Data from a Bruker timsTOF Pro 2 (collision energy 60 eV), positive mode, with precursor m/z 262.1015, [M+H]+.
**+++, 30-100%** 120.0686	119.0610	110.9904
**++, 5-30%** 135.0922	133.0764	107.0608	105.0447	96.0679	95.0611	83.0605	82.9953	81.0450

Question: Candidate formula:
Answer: C13H15N3OS
Question: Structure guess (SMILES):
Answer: C1CC(c2nccn2C)N(C(=O)c2cccs2)C1
